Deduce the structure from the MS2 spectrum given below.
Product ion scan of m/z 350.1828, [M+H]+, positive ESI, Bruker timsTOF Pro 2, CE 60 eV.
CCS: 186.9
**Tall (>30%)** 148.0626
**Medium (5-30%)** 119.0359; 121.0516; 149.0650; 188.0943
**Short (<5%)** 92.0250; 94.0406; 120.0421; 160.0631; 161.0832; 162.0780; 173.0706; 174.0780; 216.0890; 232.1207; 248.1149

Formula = C16H23N5O4
Smiles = n1cnc(N2CC(C)(C(=O)OC)C2)c2ncn(CC(C)(CO)CO)c12
